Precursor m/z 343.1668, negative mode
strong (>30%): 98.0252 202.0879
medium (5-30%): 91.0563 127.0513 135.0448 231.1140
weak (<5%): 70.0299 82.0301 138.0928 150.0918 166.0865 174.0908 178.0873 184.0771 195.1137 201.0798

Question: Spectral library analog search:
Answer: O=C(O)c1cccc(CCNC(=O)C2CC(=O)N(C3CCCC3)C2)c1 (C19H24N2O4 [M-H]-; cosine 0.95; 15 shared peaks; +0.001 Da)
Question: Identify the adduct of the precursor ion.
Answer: [M-H]-
Question: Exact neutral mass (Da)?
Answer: 344.1736
Question: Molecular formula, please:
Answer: C19H24N2O4
Question: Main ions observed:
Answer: 231.1140 C13H15N2O2-, 202.0879 C12H12NO2-, 127.0513 C5H7N2O2-, 98.0252 C4H4NO2-, 91.0563 C7H7-
Question: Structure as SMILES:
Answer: O=C(O)c1ccc(CCNC(=O)C2CC(=O)N(C3CCCC3)C2)cc1
Question: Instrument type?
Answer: Bruker timsTOF Pro 2
Question: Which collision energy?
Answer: 40 eV
Question: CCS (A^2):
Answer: 182.6
